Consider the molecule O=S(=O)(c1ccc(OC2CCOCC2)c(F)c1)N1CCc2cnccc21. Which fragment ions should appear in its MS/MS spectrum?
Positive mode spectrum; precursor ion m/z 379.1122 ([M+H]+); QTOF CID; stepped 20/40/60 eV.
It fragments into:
92.050 | 2
93.058 | 34
119.061 | 54
120.069 | 33
295.055 | 51
379.113 | 100
CCS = 194.7
